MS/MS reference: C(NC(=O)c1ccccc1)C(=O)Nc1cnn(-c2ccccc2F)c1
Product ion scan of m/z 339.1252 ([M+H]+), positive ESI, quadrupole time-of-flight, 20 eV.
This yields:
105.034 → 0.31 <C7H5O+>, 134.060 → 0.17 <C8H8NO+>, 161.072 → 0.14, 162.056 → 0.20 <C9H8NO2+>, 178.078 → 1.00 <C9H9FN3+>, 268.087 → 0.03, 296.083 → 0.06, 313.109 → 0.05
